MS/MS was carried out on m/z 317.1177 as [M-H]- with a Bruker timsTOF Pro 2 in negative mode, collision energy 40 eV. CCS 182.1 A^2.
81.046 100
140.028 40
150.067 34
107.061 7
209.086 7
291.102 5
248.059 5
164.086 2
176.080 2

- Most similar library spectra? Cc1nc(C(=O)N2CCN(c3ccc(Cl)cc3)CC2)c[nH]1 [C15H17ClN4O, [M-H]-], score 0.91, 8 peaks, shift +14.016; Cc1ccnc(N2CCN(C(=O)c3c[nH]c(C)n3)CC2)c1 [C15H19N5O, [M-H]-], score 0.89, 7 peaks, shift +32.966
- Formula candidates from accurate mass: C16H19ClN4O (+0.7 ppm), C9H15F5N6O (+7.0 ppm), C12H23N4O2PS (-9.3 ppm); 60 CHNOPSFCl formulas within 10 ppm
- Identify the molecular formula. C16H19ClN4O
- Give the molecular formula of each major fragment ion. 291.102 C14H16ClN4O-; 209.086 C11H14ClN2-; 150.067 C7H8N3O-; 140.028 C7H7ClN-; 81.046 C4H5N2-
- Assigned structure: Cc1[nH]cnc1C(=O)N1CCN(c2cccc(Cl)c2C)CC1
